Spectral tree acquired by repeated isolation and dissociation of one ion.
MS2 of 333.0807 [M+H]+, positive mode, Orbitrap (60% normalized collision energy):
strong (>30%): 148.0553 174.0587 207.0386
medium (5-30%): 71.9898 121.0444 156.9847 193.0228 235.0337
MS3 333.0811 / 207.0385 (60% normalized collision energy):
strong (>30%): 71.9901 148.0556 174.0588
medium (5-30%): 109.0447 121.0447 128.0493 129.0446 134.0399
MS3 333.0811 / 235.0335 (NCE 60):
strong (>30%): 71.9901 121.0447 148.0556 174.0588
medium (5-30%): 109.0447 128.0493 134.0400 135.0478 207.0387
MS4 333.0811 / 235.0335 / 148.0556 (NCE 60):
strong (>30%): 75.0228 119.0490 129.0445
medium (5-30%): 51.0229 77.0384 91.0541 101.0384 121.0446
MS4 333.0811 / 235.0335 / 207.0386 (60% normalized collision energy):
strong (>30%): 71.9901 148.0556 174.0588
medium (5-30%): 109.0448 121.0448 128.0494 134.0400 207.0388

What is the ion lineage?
C15H14FN4O2S+, minus C5H6N2O2 gives C10H8FN2S+
C15H14FN4O2S+, minus C4H6N2O gives C11H8FN2OS+, minus CO gives C10H8FN2S+
Question: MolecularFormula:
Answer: C15H13FN4O2S
Question: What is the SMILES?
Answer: Cc1cc(NC(=O)CSc2nccn2-c2ccc(F)cc2)no1
